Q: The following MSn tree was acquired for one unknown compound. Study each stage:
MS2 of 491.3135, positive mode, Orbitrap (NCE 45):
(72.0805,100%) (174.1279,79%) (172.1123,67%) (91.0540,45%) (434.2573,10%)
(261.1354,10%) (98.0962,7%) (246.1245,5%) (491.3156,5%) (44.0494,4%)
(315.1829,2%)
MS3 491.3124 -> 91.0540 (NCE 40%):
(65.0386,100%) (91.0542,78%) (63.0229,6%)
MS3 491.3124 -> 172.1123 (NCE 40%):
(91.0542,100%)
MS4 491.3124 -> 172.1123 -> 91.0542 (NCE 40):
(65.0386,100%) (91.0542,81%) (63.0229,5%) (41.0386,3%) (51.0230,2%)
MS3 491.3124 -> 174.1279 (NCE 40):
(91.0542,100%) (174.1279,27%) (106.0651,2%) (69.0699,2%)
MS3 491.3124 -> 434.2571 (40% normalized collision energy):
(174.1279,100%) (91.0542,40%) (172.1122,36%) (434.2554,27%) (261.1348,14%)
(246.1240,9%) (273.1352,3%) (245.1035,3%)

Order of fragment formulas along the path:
C28H39N6O2+ -(C21H32N6O2)-> C7H7+
C28H39N6O2+ -(C16H25N5O2)-> C12H14N+ -(C5H7N)-> C7H7+
C28H39N6O2+ -(C16H23N5O2)-> C12H16N+
C28H39N6O2+ -(C3H7N)-> C25H32N5O2+
Adduct	[M+H]+
Formula	C28H38N6O2
Class	Organoheterocyclic compounds > Piperidines > Benzylpiperidines
Smiles	N(c1nc(N2CCCN(C)CC2)nc2cc(OC)c(OC)cc12)C1CCN(Cc2ccccc2)CC1
